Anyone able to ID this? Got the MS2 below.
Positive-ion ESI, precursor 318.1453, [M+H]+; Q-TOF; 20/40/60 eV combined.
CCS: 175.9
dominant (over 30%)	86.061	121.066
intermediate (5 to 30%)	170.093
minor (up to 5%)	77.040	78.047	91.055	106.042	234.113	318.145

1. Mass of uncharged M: 317.1376
2. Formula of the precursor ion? C16H20N3O4+
3. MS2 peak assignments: 170.093 C7H12N3O2+, 121.066 C8H9O+, 91.055 C7H7+, 86.061 C4H8NO+, 77.040 C6H5+
4. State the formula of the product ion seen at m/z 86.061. C4H8NO+
5. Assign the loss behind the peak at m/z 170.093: C9H8O2
6. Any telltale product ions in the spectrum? 121.066 = methoxybenzyl; 91.055 = benzyl/tropylium; 77.040 = phenyl
7. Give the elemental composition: C16H19N3O4
8. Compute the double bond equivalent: 9
9. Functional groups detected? amide; methoxy; benzene ring; morpholine
10. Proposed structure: COc1ccc(CC(=O)N2CCOCC2c2nc(C)no2)cc1
